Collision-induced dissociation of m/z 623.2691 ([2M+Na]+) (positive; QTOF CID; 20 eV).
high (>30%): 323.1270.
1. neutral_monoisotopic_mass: 300.1386
2. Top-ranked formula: C16H17FN4O
